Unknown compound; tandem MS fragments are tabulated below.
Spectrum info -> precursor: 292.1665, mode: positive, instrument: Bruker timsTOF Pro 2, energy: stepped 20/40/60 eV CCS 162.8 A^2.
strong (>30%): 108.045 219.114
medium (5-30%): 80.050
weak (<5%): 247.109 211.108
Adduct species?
[M+H]+
Which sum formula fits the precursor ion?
C15H22N3O3+
Interpret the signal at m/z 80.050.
C5H6N+
What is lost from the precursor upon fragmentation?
C2H7N (dimethylamine or ethylamine) to 247.109
Provide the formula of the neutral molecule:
C15H21N3O3
Calculate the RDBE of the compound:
7
Substructures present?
amide; pyrrolidine
Best-matching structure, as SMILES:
CN(C)C(=O)C1CC2OCCC2N1C(=O)c1cccn1C
